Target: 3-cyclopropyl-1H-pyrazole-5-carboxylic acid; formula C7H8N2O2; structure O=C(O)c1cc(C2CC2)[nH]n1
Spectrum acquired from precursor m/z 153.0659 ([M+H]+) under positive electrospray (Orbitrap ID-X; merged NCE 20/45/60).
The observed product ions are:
low abundance, up to 5%:
67.029 [C3H3N2+], 80.049
less abundant, 5 to 30%:
51.023, 53.002, 53.038, 77.038, 105.045 [C6H5N2+], 135.055 [C7H7N2O+]
abundant, over 30%:
95.049, 153.066 [C7H9N2O2+]
